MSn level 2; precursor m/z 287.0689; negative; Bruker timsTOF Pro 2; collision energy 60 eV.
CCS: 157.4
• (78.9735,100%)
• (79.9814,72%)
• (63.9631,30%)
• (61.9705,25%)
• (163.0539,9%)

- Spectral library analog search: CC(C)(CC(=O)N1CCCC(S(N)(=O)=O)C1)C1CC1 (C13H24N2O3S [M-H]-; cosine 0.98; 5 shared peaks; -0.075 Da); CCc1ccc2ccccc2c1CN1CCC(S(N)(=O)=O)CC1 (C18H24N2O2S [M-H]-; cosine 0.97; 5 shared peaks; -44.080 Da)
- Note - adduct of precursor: [M-H]-
- Possible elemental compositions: C9H15F3N2O3S (+2.2 ppm), C9H18FO7P (-4.3 ppm), C17H17ClS (+7.7 ppm); 49 CHNOPSFCl formulas within 10 ppm
- Formula: C9H15F3N2O3S
- For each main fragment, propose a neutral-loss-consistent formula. 79.9814 H2NO2S-; 78.9735 HNO2S-; 63.9631 O2S-
- Loss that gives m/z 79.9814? C9H12F3NO
- Candidate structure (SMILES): NS(=O)(=O)C1CCCN(C(=O)CCC(F)(F)F)C1
